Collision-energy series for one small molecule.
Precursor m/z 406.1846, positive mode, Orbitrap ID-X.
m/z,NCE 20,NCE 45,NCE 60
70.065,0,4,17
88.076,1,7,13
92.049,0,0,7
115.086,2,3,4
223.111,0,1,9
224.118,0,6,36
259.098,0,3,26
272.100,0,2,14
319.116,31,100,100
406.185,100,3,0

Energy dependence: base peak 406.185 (C20H23F3N5O+) at low CE -> 319.116 (C16H14F3N4+) at high CE.
Q: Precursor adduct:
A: [M+H]+
Q: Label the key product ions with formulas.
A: 319.116 C16H14F3N4+, 88.076 C4H10NO+, 70.065 C4H8N+
Q: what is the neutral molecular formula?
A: C20H22F3N5O
Q: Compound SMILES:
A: Cc1cc(N2CCN(CCO)CC2)n2nc(C(F)(F)F)c(-c3ccccc3)c2n1
